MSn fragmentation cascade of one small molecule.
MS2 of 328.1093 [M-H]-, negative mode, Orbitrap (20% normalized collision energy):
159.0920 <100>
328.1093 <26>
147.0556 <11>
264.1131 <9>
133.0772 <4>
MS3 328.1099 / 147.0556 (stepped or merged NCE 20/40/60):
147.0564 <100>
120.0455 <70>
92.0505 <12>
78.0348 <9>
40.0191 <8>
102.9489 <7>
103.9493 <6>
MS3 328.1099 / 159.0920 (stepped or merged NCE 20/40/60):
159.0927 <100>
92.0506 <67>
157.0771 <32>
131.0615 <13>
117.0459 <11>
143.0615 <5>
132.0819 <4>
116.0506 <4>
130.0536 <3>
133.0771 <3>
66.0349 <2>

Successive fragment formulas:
C17H15FN3O3-, minus C9H8FNO2 gives C8H7N2O-
C17H15FN3O3-, minus C7H4FNO3 gives C10H11N2-
Elemental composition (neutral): C17H16FN3O3
Predicted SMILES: O=C(O)c1ncccc1C(=O)N1CCN(c2ccccc2F)CC1
